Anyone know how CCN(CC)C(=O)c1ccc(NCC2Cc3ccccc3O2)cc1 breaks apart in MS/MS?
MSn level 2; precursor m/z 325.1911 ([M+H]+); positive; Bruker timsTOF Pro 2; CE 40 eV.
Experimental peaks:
72.044 4
92.050 2
100.076 3
105.034 2
105.057 8
105.070 4
107.050 8
120.045 10
132.045 3
133.065 7
146.061 17
158.061 5
252.103 100
CCS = 184.2
